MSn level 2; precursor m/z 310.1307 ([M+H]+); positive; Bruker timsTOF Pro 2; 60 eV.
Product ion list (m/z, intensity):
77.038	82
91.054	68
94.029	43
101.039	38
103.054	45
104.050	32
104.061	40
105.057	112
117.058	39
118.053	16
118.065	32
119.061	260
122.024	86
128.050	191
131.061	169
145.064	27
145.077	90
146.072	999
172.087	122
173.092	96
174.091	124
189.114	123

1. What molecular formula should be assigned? C16H15N5O2
2. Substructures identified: amide, phenol, benzene ring, pyridine
3. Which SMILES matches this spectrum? CC(NC(=O)c1cccnc1O)c1ccc(-n2cncn2)cc1
